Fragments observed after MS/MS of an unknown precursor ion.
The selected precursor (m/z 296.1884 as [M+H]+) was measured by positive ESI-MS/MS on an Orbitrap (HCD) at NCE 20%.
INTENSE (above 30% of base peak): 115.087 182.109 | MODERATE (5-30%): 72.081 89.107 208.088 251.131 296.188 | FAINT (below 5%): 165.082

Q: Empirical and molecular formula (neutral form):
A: C14H22FN5O
Q: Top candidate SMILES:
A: c1ccnc(N2CCC(NC(=O)NCCN(C)C)C2)c1F
